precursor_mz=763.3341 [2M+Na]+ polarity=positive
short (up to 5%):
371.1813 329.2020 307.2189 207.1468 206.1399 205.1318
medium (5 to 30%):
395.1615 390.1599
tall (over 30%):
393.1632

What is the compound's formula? C18H27FN2O3S
Contained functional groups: amide; sulfonamide; benzene ring; piperidine; aryl fluoride
Q: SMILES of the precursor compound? Cc1ccc(CS(=O)(=O)N2CCCC(CNC(=O)C(C)C)C2)c(F)c1
MS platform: Bruker timsTOF Pro 2
Energy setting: stepped 20/40/60 eV
CCS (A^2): 260.2
